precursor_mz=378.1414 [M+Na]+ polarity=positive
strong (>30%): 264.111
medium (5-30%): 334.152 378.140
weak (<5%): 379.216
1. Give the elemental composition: C19H21N3O4
2. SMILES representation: CN(C(=O)c1ccncc1)c1ccc(CNC(=O)C(C)(C)C(=O)O)cc1
3. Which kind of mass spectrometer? Bruker timsTOF Pro 2
4. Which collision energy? stepped 20/40/60 eV
5. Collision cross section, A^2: 188.1
